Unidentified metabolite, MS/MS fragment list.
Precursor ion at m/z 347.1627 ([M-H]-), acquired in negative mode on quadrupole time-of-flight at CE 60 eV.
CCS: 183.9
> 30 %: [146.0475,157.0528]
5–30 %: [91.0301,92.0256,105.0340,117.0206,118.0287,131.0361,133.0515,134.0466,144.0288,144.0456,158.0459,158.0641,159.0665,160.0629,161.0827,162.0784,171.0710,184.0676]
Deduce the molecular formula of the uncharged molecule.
C19H20N6O
Substructures:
methoxy, aniline nitrogen, benzene ring, indole, piperidine, pyrazole, pyrimidine
Proposed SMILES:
COc1ccc2[nH]cc(C3CCN(c4ncnc5[nH]ncc45)CC3)c2c1
Which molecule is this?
5-methoxy-3-(1-{1H-pyrazolo[3,4-d]pyrimidin-4-yl}piperidin-4-yl)-1H-indole
